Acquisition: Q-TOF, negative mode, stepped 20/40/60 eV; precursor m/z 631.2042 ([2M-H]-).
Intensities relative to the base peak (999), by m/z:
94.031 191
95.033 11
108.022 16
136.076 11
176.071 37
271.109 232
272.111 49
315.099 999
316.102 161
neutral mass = 316.1059
formula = C16H16N2O5
groups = carboxylic acid; amide; pyridine; pyrrolidine; furan
smiles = O=C(O)C1CCCN1C(=O)c1ccc(Cn2ccccc2=O)o1
